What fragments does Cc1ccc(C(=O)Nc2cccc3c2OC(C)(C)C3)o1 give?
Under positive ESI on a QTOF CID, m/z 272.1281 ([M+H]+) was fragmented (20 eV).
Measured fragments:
+++ (> 30 %): [109.0289 272.1286]
++ (5–30 %): [254.1181 148.0399 212.0713 190.0874]
+ (≤ 5 %): [83.0497 148.0766]
CCS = 162.5
